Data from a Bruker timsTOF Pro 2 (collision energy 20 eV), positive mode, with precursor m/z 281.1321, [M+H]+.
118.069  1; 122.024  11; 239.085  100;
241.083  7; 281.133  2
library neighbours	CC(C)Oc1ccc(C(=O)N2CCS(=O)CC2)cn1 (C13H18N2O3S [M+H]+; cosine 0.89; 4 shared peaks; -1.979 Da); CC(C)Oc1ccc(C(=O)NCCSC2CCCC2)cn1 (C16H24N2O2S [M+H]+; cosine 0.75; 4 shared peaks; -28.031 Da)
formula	C14H20N2O2S
fragments	239.085 C11H15N2O2S+; 122.024 C6H4NO2+
neutral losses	C3H6 (propene) to 239.085
rdbe	6
smiles	CC(C)Oc1ccc(C(=O)NC2CCSCC2)cn1
